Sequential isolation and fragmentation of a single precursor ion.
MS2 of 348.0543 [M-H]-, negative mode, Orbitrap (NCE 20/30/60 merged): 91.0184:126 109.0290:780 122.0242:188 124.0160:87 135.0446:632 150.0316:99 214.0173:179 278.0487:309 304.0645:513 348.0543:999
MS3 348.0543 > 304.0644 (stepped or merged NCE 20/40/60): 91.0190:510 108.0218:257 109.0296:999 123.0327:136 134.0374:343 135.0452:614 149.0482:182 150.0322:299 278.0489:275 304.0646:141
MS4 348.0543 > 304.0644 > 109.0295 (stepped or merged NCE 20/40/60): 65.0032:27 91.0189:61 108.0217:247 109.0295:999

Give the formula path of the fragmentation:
C16H14NO6S- -(CO2)-> C15H14NO4S- -(C9H9NO2S)-> C6H5O2-
What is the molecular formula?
C16H15NO6S
Suggested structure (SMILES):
O=C(O)c1ccc(CNS(=O)(=O)c2ccc3c(c2)OCCO3)cc1
